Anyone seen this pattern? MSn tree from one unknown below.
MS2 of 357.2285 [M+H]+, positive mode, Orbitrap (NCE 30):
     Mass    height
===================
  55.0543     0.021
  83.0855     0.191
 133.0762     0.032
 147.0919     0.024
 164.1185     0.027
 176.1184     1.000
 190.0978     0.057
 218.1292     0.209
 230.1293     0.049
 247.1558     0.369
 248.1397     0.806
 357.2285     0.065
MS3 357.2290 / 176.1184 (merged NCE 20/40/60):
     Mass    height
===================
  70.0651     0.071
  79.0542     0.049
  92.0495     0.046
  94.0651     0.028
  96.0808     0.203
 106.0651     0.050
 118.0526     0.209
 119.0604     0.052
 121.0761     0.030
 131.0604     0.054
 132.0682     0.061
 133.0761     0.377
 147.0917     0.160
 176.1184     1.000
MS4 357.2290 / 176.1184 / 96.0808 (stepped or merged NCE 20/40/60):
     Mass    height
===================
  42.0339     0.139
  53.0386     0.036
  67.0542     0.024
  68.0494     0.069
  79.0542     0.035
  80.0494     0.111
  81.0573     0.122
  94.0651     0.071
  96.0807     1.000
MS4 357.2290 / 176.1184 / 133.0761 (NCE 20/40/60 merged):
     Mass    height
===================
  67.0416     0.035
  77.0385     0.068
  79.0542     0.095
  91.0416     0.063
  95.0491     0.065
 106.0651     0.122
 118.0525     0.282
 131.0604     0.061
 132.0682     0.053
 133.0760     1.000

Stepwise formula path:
C20H29N4O2+, minus C10H15NO2 gives C10H14N3+, minus C4H4N2 gives C6H10N+
C20H29N4O2+, minus C10H15NO2 gives C10H14N3+, minus C2H5N gives C8H9N2+
1. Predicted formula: C20H28N4O2
2. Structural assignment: O=C(C1CN(C(=O)C2CCCCC2)C1)N1CCC(c2ccncn2)CC1
